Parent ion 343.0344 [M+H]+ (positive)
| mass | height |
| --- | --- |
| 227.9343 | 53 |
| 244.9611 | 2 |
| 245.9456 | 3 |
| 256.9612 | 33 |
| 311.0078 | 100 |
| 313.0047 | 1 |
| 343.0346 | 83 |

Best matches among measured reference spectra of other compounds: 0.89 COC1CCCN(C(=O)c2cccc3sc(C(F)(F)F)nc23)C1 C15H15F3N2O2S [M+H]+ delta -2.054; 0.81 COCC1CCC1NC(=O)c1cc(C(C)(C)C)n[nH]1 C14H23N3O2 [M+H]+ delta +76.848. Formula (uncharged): C14H15ClN2O2S2. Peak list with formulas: 311.0078 C13H12ClN2OS2+; 256.9612 C9H6ClN2OS2+; 227.9343 C8H3ClNOS2+. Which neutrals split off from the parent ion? CH4O (methanol) to 311.0078. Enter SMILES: c1cc(-c2nc(C(=O)N3CCC(OC)CC3)cs2)sc1Cl. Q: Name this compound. 1-[2-(5-chlorothiophen-2-yl)-1,3-thiazole-4-carbonyl]-4-methoxypiperidine. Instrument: Bruker timsTOF Pro 2. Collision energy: 20 eV. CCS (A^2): 177.0.
